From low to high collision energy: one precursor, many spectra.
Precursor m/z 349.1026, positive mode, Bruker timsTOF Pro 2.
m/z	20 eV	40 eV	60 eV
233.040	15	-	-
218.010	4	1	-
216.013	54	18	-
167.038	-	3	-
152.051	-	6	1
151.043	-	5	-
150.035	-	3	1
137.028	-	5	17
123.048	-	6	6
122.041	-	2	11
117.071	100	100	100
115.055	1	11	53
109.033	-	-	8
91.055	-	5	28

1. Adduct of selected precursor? [M+H]+
2. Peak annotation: 216.013 C8H7FNO3S+, 122.041 C7H5FN+
3. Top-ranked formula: C17H17FN2O3S
4. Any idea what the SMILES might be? CS(=O)(=O)Nc1ccc(F)cc1C(=O)NC1CCc2ccccc21
